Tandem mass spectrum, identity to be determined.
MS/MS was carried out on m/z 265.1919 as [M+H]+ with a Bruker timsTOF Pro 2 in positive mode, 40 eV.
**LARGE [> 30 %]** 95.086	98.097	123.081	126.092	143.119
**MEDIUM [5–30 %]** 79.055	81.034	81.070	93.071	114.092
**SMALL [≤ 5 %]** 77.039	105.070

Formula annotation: C15H24N2O2
Please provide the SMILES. N1(C(=O)C=C2CCCCC2)CC(C(N)=O)CCC1C
